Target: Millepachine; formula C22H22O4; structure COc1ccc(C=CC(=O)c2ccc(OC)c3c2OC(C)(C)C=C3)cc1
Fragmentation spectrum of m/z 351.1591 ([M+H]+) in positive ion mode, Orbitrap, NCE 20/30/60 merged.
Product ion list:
129.070, int 8
133.029, int 5
163.039, int 6
174.068, int 6
181.050, int 8
185.060, int 12
217.086, int 100
351.160, int 8
